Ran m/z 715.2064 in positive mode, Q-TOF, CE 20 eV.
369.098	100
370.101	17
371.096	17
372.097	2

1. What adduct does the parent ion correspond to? [2M+Na]+
2. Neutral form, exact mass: 346.1084
3. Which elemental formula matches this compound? C18H19ClN2O3
4. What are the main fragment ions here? 369.098 C18H19ClN2NaO3+
